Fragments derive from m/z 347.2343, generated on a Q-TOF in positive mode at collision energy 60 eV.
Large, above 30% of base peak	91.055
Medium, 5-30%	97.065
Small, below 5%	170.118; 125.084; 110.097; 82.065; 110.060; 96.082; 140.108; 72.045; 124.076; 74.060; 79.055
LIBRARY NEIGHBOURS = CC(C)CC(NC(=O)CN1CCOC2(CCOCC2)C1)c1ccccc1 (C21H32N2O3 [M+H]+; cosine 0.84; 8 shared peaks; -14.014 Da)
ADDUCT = [M+H]+
CANDIDATE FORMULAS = C17H31FN2O4 (+0.7 ppm), C20H30N2O3 (+4.0 ppm), C15H28F2N6O (-6.5 ppm), C14H31N6O2P (+7.0 ppm), C12H29F3N6O2 (-9.8 ppm); 20 CHNOPSFCl formulas within 10 ppm
FORMULA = C20H30N2O3
PRECURSOR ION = C20H31N2O3+
DIAGNOSTIC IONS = 91.055 = benzyl/tropylium
SMILES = CCCC(NC(=O)CN1CCOC2(CCOCC2)C1)c1ccccc1
NAME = 2-{1,9-dioxa-4-azaspiro[5.5]undecan-4-yl}-N-(1-phenylbutyl)acetamide
